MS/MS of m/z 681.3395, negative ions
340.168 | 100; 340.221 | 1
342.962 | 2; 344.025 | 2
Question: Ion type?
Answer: [2M-H]-
Question: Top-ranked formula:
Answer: C19H23N3O3
Question: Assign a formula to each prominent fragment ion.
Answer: 340.168 C19H22N3O3-
Question: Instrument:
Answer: Bruker timsTOF Pro 2
Question: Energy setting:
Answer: 20 eV
Question: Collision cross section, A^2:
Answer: 252.5
